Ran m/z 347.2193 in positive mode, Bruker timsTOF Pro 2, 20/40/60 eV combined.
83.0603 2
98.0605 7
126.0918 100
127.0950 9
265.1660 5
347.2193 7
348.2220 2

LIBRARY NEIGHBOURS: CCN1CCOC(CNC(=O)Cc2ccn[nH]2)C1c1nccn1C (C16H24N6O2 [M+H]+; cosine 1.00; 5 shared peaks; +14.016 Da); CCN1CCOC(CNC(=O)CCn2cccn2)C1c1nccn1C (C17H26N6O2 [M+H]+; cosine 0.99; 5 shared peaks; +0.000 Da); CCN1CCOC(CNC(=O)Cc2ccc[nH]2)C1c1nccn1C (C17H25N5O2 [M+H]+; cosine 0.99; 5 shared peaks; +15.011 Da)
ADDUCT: [M+H]+
CANDIDATE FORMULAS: C17H26N6O2 (+0.9 ppm), C12H26F4N6O (+4.6 ppm), C17H31FN2O2S (+8.7 ppm); 26 CHNOPSFCl formulas within 10 ppm
FORMULA: C17H26N6O2
FRAGMENTS: 265.1660 C13H21N4O2+, 126.0918 C7H12NO+, 98.0605 C5H8NO+
SMILES: CCN1CCOC(CNC(=O)Cc2cc(C)[nH]n2)C1c1nccn1C
